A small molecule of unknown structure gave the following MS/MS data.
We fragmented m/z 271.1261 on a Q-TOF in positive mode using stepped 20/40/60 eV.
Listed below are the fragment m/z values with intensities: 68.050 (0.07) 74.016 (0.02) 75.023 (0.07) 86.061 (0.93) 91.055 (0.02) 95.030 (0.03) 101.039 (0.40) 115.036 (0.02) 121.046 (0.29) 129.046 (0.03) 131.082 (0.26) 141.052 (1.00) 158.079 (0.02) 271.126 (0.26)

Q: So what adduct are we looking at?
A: [M+H]+
Q: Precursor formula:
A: C13H17F2N2O2+
Q: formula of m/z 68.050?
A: C4H6N+
Q: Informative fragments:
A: 91.055 = benzyl/tropylium
Q: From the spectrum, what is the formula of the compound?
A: C13H16F2N2O2
Q: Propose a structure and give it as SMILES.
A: CC(NC(=O)C1CC(O)CN1)c1ccc(F)cc1F
